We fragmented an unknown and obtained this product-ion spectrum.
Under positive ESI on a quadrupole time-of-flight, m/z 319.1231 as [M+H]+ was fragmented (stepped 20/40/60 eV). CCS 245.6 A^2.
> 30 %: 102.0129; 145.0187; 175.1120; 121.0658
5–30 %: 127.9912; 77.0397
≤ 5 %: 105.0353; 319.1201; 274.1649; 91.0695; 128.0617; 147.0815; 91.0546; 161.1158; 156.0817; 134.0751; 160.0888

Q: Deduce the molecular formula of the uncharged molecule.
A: C15H18N4O2S
Q: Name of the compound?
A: 3-[1-(4-methoxyphenyl)cyclopentyl]-1-(1,3,4-thiadiazol-2-yl)urea
Q: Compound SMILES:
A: COc1ccc(C2(NC(=O)Nc3nncs3)CCCC2)cc1
